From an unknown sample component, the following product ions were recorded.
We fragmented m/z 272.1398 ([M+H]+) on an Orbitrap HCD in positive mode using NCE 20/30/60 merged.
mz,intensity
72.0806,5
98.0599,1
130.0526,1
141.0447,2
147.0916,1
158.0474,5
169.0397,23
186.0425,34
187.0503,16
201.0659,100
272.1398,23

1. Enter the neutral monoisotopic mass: 271.1321
2. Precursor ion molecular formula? C15H18N3O2+
3. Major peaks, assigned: 201.0659 C11H9N2O2+; 187.0503 C10H7N2O2+; 186.0425 C10H6N2O2+; 169.0397 C10H5N2O+; 158.0474 C9H6N2O+; 72.0806 C4H10N+
4. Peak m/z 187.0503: C10H7N2O2+
5. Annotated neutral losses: C4H9N (pyrrolidine) to 201.0659
6. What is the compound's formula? C15H17N3O2
7. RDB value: 9
8. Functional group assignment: methoxy, urea, benzene ring, pyridine, pyrrolidine
9. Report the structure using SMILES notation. COc1ccc2cc(NC(=O)N3CCCC3)ccc2n1
